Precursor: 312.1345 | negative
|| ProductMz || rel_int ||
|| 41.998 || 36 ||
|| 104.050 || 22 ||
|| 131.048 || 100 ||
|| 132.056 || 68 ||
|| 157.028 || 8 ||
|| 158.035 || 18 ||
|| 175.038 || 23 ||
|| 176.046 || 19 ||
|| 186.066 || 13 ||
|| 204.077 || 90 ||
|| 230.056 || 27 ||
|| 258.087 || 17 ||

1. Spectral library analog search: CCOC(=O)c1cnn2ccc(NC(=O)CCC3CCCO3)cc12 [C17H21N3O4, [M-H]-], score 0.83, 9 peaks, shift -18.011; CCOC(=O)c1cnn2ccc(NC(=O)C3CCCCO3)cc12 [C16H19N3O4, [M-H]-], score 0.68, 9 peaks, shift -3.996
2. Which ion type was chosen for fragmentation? [M-H]-
3. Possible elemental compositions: C12H20ClN7O (0.0 ppm), C11H20N7O2P (+0.5 ppm), C17H19N3O3 (-2.8 ppm), C17H22ClF2N (+2.9 ppm), C10H19N9OS (-5.0 ppm); 17 CHNOPSFCl formulas within 5 ppm
4. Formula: C17H19N3O3
5. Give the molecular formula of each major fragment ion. 230.056 C11H8N3O3-, 204.077 C10H10N3O2-, 132.056 C7H6N3-, 131.048 C7H5N3-, 41.998 CNO-
6. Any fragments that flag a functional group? 41.998 = cyanate
7. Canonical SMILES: CCOC(=O)c1cnn2ccc(NC(=O)C3CC=CCC3)cc12
8. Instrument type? Orbitrap ID-X
9. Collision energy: NCE 60%
